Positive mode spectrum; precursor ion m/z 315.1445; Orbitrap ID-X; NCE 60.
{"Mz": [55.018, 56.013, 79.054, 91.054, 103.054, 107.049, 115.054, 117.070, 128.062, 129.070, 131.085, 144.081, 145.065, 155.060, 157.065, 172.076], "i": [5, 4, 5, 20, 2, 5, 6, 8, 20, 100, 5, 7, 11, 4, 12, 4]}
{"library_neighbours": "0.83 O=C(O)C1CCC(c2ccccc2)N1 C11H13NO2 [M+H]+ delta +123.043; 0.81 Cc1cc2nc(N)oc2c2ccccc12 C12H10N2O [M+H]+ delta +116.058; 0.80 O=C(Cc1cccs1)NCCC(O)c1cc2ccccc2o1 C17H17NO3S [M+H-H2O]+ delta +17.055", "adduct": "[M+H]+", "candidate_formulas": "C14H20F2N4S (-1.4 ppm), C16H18N4O3 (-2.1 ppm), C9H23FN6OS2 (+4.3 ppm), C9H18N10OS (-4.3 ppm); 21 CHNOPSFCl formulas within 5 ppm", "formula": "C16H18N4O3", "fragments": "157.065 C11H9O+; 145.065 C10H9O+; 144.081 C10H10N+; 129.070 C10H9+; 128.062 C10H8+; 117.070 C9H9+; 115.054 C9H7+; 91.054 C7H7+", "smiles": "c1ccccc1C1CN(C(=O)CCn2ccnn2)CC1C(=O)O"}
